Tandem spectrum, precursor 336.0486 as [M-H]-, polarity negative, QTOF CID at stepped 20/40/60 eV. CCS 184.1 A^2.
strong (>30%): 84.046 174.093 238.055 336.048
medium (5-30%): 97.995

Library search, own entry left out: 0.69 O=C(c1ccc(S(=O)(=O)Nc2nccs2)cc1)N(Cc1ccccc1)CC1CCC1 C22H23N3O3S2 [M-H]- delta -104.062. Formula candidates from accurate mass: C14H15N3O3S2 (+1.2 ppm), C14H13ClFN5S (-1.6 ppm), C13H11F4NO5 (-4.3 ppm); 96 CHNOPSFCl formulas within 10 ppm. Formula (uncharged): C14H15N3O3S2. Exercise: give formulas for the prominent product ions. 238.055 C11H12NO3S-, 174.093 C11H12NO-, 97.995 C3H2N2S-, 84.046 C4H6NO-. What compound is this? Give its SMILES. O=C(NCc1ccc(S(=O)(=O)Nc2nccs2)cc1)C1CC1.
